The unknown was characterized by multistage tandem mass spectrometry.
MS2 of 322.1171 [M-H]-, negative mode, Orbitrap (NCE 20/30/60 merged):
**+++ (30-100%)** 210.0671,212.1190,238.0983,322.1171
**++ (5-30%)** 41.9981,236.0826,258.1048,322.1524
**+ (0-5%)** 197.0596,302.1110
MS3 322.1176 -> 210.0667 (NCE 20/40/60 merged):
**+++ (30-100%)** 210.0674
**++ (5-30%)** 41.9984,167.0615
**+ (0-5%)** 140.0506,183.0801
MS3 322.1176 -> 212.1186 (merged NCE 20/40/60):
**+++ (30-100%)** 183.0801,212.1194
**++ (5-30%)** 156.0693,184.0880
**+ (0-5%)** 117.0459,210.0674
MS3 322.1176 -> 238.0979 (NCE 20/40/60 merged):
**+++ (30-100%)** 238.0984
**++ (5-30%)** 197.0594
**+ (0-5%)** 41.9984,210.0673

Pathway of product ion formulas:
C16H15F3N3O- -(C4H7F3)-> C12H8N3O-
C16H15F3N3O- -(C3HF3O)-> C13H14N3-
C16H15F3N3O- -(C2H3F3)-> C14H12N3O-
Question: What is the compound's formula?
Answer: C16H16F3N3O
Question: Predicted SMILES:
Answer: O=C(CC(F)(F)F)Nc1cccc(-c2cn3c(n2)CCCC3)c1
Question: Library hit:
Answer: 3,3,3-trifluoro-N-(3-{5H,6H,7H,8H-imidazo[1,2-a]pyridin-2-yl}phenyl)propanamide
